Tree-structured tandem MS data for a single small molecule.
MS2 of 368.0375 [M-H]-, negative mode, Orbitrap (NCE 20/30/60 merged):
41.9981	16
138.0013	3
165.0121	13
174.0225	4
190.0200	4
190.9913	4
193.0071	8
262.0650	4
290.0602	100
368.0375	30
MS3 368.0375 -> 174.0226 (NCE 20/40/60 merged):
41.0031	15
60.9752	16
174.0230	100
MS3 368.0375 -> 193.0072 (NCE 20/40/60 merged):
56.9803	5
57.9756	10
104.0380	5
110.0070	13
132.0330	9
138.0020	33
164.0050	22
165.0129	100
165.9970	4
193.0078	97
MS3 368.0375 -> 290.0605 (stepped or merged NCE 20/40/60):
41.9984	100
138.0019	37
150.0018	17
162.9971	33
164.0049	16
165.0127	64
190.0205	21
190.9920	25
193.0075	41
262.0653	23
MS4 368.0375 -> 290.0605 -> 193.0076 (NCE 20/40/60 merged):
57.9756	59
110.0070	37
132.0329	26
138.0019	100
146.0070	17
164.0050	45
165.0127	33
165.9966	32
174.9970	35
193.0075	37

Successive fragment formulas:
C14H14N3O5S2- -(C8H6N2O2S)-> C6H8NO3S-
C14H14N3O5S2- -(C6H9NO3S)-> C8H5N2O2S-
C14H14N3O5S2- -(CH2O2S)-> C13H12N3O3S- -(C5H7NO)-> C8H5N2O2S-
FORMULA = C14H15N3O5S2
SMILES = CS(=O)(=O)N1CCCC1C(=O)Nc1nc2cc3c(cc2s1)OCO3
